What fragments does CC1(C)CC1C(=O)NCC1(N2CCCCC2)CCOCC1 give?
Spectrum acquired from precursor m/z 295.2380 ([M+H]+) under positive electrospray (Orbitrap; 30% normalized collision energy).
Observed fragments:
BIG PEAKS [above 30% of base peak]: 86.0961 [C5H12N+] / 97.0645 [C6H9O+] / 210.1487 [C12H20NO2+] / 295.2381 [C17H31N2O2+]
MID-SIZE PEAKS [5-30%]: 84.0803 [C5H10N+] / 96.0806 [C6H10N+] / 114.0912 [C6H12NO+] / 180.1381 [C11H18NO+]
